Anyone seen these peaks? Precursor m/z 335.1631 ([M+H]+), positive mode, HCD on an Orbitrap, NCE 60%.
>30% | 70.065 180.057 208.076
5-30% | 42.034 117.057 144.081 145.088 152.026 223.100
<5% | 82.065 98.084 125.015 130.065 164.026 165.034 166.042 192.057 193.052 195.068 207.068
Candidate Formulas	C16H23N4O2P (-0.1 ppm), C17H23ClN4O (-0.6 ppm), C15H19FN6O2 (+1.4 ppm), C14H23F5O3 (-2.7 ppm), C10H20ClFN10 (+4.0 ppm); 22 CHNOPSFCl formulas within 5 ppm
Formula	C17H23ClN4O
Fragments	180.057 C10H11ClN+; 145.088 C10H11N+; 70.065 C4H8N+
Rdbe	8
Name	1-(5-chloro-2-methylphenyl)-4-{[3-(propan-2-yl)-1,2,4-oxadiazol-5-yl]methyl}piperazine
Smiles	Cc1ccc(Cl)cc1N1CCN(Cc2nc(C(C)C)no2)CC1
